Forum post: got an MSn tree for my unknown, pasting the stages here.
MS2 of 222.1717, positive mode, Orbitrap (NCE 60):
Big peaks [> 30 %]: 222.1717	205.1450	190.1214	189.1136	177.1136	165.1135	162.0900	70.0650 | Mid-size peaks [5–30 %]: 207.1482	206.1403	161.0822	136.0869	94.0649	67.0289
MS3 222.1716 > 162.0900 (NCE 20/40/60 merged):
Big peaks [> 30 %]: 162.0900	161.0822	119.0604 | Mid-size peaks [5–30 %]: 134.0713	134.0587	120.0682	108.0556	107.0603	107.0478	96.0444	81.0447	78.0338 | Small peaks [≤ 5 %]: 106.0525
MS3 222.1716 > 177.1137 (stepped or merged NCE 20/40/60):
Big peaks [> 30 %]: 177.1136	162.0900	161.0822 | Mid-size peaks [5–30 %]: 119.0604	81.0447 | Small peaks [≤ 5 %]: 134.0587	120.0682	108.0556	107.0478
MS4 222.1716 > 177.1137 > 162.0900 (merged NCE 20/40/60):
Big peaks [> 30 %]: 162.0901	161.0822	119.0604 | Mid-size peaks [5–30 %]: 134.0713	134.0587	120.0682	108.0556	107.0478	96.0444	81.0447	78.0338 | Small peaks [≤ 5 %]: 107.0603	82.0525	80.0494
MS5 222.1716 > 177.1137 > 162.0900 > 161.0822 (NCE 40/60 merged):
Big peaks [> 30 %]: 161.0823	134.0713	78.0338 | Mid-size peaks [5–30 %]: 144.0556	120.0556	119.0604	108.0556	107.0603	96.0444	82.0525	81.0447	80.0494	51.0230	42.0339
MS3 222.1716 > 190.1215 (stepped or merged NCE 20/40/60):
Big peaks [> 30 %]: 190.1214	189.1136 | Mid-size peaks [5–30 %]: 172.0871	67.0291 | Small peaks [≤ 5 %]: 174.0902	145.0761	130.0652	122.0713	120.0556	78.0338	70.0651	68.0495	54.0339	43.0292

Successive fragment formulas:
C11H20N5+ -(C3H10N)-> C8H10N4+
C11H20N5+ -(C2H7N)-> C9H13N4+ -(CH3)-> C8H10N4+ -(H)-> C8H9N4+
C11H20N5+ -(CH6N)-> C10H14N4+
Adduct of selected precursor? [M+H]+
State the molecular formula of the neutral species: C11H19N5
How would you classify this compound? Amines
Structure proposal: CC(C)c1cc(N2CCC(N)C2)nc(N)n1
